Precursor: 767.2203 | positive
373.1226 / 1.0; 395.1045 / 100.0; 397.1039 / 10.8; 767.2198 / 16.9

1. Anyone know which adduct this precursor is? [2M+Na]+
2. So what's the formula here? C19H18ClFN4O
3. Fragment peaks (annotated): 395.1045 C19H18ClFN4NaO+
4. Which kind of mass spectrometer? Bruker timsTOF Pro 2
5. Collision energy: 20 eV
6. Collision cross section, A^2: 263.2
